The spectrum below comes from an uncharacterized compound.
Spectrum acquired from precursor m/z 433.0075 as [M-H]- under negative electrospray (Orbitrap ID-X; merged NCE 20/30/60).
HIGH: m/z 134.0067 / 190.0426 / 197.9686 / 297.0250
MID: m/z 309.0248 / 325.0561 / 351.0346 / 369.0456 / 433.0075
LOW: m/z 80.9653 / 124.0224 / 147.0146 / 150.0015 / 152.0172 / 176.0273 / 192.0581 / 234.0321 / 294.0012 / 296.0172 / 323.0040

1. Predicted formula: C19H15ClN2O4S2
2. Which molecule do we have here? Lanifibranor
3. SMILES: O=C(O)CCCc1cc2cc(Cl)ccc2n1S(=O)(=O)c1ccc2ncsc2c1
